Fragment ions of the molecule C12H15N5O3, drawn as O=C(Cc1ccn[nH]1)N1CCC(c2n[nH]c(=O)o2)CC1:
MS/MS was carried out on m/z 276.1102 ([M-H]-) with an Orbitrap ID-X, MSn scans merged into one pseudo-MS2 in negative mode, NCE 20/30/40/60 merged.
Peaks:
MAJOR (above 30% of base peak) at m/z 41.998 [CNO-] / 168.077 [C7H10N3O2-] / 276.110 [C12H14N5O3-].
MODERATE (5-30%) at m/z 124.051 [C5H6N3O-].
MINOR (below 5%) at m/z 67.030 [C3H3N2-] / 81.046 [C4H5N2-] / 107.025 [C5H3N2O-].
